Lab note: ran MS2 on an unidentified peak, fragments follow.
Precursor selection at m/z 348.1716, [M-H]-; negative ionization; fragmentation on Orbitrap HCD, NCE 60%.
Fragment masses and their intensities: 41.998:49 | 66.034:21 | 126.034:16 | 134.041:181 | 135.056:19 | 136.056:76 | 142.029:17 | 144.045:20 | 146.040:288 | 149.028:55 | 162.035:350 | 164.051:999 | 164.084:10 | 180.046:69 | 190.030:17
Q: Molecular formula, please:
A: C18H24FN3O3
Q: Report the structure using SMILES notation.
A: CC1(C)CN(CCNC(=O)C2CC(=O)Nc3cc(F)ccc32)CCO1
